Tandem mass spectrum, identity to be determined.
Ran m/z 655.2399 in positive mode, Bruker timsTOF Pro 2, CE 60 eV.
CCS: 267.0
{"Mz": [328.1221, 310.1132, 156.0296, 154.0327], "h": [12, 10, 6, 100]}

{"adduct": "[2M+H]+", "formula": "C16H17N5OS", "name": "N-[3-(1-methyl-1H-1,2,4-triazol-3-yl)phenyl]-2-(propan-2-yl)-1,3-thiazole-4-carboxamide", "smiles": "CC(C)c1nc(C(=O)Nc2cccc(-c3ncn(C)n3)c2)cs1"}
